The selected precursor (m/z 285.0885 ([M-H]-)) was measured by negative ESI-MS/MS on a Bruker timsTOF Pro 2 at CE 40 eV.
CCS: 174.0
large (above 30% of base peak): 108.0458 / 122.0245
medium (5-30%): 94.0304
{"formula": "C15H14N2O4", "name": "N-(2,3-dihydro-1,4-benzodioxin-6-yl)-4-methyl-6-oxo-1,6-dihydropyridine-3-carboxamide", "smiles": "Cc1cc(=O)[nH]cc1C(=O)Nc1ccc2c(c1)OCCO2"}
